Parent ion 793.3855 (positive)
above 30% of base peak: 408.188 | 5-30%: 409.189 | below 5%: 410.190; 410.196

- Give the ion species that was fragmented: [2M+Na]+
- Based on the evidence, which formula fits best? C19H26F3N3O2
- MS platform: Bruker timsTOF Pro 2
- Energy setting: 60 eV
- CCS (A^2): 277.5
